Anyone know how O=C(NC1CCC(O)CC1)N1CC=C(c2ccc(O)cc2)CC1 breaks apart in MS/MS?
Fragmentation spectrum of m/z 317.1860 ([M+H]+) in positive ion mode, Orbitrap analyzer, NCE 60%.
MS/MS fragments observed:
strong (>30%): 42.0339 [C2H4N+] 56.0496 [C3H6N+] 79.0544 [C6H7+] 81.0700 [C6H9+] 96.0810 [C6H10N+] 107.0495 [C7H7O+] 147.0810 [C10H11O+]
medium (5-30%): 91.0544 [C7H7+]
